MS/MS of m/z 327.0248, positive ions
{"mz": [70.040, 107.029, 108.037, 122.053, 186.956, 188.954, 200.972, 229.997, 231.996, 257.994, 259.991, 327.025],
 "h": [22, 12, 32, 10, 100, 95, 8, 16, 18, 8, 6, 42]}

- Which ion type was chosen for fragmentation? [M+H]+
- Monoisotopic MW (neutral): 326.0179
- So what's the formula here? C12H12BrFN4O
- What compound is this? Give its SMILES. CC(C(=O)NCc1cc(Br)ccc1F)n1cncn1
- Which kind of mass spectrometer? Bruker timsTOF Pro 2
- CE: stepped 20/40/60 eV
- CCS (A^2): 170.6
